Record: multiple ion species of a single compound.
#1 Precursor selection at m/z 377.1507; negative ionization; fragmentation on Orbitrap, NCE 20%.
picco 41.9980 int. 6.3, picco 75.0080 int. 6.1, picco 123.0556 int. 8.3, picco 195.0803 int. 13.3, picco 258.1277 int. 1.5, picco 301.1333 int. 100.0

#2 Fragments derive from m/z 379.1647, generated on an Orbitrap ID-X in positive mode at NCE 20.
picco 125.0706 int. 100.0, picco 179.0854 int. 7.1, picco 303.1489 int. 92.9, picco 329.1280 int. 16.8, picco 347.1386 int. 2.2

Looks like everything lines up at 378.1580 from 377.1507 as [M-H]-, 378.1574 from 379.1647 as [M+H]+ neutral.
formula	C22H22N2O4
fragments	from the [M-H]- precursor, 301.1333 C20H17N2O-
class	Benzene and substituted derivatives / Diphenylmethanes
name	Ambrisentan
smiles	COC(c1ccccc1)(c1ccccc1)C(Oc1nc(C)cc(C)n1)C(=O)O
